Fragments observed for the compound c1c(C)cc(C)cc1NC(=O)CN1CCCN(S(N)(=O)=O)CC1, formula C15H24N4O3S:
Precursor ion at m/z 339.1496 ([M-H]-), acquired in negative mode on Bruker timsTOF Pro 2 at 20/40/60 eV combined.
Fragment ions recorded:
77.9654 45 NO2S-
120.0815 29 C8H10N-
260.1769 100 C15H22N3O-
339.1507 28 C15H23N4O3S-
Ion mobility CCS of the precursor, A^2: 192.3
